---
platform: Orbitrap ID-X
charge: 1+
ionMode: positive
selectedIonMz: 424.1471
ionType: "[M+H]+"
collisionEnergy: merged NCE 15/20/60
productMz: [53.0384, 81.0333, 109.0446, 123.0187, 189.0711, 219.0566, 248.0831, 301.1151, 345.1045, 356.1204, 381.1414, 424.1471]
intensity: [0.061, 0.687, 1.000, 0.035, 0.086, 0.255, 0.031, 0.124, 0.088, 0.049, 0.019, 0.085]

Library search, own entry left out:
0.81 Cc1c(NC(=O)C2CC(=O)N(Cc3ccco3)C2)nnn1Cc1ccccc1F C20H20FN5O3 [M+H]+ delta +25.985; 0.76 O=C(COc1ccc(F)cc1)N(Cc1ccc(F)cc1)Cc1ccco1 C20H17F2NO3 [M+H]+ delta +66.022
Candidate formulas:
C23H19F2N3O3 (+0.9 ppm), C14H28ClF2N3O5S (-1.9 ppm), C12H22ClN9O6 (+3.9 ppm); 94 CHNOPSFCl formulas within 5 ppm
Deduce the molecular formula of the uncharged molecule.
C23H19F2N3O3
What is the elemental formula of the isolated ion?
C23H20F2N3O3+
Which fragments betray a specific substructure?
109.0446 = fluorobenzyl
Which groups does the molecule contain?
amide, benzene ring, furan, pyrazole, aryl fluoride
What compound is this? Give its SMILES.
O=C(NCc1ccco1)c1cn(Cc2ccc(F)cc2)nc1OCc1ccc(F)cc1
